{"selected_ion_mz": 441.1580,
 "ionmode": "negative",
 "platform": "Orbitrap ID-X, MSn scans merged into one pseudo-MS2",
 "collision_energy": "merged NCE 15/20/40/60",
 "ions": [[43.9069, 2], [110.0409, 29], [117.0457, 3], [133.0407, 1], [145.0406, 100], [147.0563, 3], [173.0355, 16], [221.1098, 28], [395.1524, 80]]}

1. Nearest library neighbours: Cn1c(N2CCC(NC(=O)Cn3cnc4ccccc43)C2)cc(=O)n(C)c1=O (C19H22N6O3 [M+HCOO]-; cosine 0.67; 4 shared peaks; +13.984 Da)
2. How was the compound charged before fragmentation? [M+HCOO]-
3. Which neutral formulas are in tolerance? C21H21FN4O3 (+0.1 ppm), C20H29Cl2F3 (-0.1 ppm), C14H27F3O9 (-2.3 ppm), C18H27F3O4S (+4.0 ppm); 60 CHNOPSFCl formulas within 5 ppm
4. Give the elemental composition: C21H21FN4O3
5. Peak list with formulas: 395.1524 C21H20FN4O3-; 145.0406 C8H5N2O-; 110.0409 C6H5FN-
6. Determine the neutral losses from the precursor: CH2O2 (formic acid from the adduct) to 395.1524
7. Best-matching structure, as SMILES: N(C(=O)C1CCN(C(=O)Cn2c(=O)[nH]c3ccccc32)CC1)c1cccc(F)c1
